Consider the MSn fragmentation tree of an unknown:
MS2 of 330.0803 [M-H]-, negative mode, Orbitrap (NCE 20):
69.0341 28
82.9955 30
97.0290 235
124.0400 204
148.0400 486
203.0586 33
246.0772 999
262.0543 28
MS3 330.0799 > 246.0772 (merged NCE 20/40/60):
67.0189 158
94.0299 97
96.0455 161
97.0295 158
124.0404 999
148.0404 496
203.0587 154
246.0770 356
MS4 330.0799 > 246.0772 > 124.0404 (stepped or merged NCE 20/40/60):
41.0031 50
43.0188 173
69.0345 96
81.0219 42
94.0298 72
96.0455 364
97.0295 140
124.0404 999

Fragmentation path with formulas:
C17H16NO4S- -(C4H4S)-> C13H12NO4- -(C7H6O2)-> C6H6NO2-
Give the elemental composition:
C17H17NO4S
Molecular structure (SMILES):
Cc1cc(C(=O)NCC(O)(c2ccoc2)c2cccs2)c(C)o1
